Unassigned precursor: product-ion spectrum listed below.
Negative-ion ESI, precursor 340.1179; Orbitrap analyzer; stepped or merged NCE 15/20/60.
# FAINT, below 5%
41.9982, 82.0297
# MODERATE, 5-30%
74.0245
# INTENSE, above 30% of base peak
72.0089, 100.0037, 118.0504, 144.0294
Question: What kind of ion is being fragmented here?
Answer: [M-H]-
Question: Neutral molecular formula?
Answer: C19H19NO5
Question: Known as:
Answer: Fmoc-D-allo-Thr-OH
Question: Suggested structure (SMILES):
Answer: CC(O)C(NC(=O)OCC1c2ccccc2-c2ccccc21)C(=O)O
